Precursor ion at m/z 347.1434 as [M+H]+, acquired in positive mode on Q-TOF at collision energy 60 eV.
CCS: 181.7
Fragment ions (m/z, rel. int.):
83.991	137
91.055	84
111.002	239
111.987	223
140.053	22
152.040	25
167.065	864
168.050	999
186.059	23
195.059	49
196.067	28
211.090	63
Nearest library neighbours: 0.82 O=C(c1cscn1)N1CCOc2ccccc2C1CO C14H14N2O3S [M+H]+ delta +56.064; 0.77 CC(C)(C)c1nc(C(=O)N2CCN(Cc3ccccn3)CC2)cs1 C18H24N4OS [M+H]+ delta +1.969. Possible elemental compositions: C11H28ClN4O2PS (+0.6 ppm), C10H24ClFN6O2S (+2.1 ppm), C9H24FN6O3PS (+2.6 ppm), C18H22N2O3S (+2.9 ppm), C11H19FN8O2S (+7.4 ppm); 79 CHNOPSFCl formulas within 10 ppm. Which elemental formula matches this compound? C18H22N2O3S. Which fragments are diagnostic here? 91.055 = benzyl/tropylium. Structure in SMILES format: CC(C)(C)c1nc(C(=O)N2CCOc3ccccc3C2CO)cs1.
